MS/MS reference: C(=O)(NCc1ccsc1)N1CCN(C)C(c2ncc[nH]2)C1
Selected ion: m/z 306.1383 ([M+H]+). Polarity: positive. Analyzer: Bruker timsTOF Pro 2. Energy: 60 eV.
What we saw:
- +++ >30%: 83.0614, 84.0689, 97.0115, 97.0767, 98.0846, 99.0922
- ++ 5-30%: 70.0661, 141.0903
CCS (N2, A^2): 168.4
